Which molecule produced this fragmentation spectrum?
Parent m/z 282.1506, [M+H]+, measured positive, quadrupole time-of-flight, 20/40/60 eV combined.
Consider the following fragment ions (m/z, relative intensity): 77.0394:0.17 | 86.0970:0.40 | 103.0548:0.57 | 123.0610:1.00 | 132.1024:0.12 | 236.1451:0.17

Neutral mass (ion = [M+H]+): 282.1506 - 1.0073 = 281.1433 Da.
A 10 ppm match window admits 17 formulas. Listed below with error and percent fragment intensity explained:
C12H21F2NO4 -1.9 ppm, 76%
C15H20FNO3 +2.1 ppm, 100%
C18H19NO2 +6.2 ppm, 59%
C13H17F2N5 -6.7 ppm, 95%
C8H17F2N7O2 +7.6 ppm, 76%
Peak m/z 132.1024 is consistent with C6H14NO2+, a subformula of C15H20FNO3 but not of C13H17F2N5.
The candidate C15H20FNO3 wins on explained fragment intensity; error +2.1 ppm, RDBE 6.
Can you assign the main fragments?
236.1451 C14H19FNO+, loss of formic acid (or H2O + CO) (CH2O2)
132.1024 C6H14NO2+, loss of C9H7FO
123.0610 C8H8F+, loss of C7H13NO3
103.0548 C8H7+, loss of C7H14FNO3
86.0970 C5H12N+, loss of C10H9FO3; leucine/isoleucine immonium
Identity: (2S,3S)-2-[2-(2-fluorophenyl)propanamido]-3-methylpentanoic acid, C15H20FNO3, structure CCC(C)C(NC(=O)C(C)c1ccccc1F)C(=O)O.
